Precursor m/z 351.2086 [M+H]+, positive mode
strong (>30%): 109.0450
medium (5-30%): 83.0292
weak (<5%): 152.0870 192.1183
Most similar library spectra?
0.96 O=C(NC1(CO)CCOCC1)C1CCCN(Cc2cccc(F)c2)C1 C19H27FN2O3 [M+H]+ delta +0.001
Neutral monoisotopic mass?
350.2006
Candidate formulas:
C20H31O3P (+0.7 ppm), C19H27FN2O3 (+2.1 ppm), C14H27F5N2O2 (+5.9 ppm), C27H26 (-6.1 ppm), C14H30N4O4S (+7.3 ppm); 34 CHNOPSFCl formulas within 10 ppm
Identify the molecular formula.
C19H27FN2O3
MS2 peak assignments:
192.1183 C12H15FN+, 109.0450 C7H6F+
Identify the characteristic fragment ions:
109.0450 = fluorobenzyl
SMILES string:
COCC1CN(C(=O)C2CCCN(Cc3cccc(F)c3)C2)CCO1
Instrument:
Bruker timsTOF Pro 2
CE:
60 eV
Collision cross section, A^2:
187.1
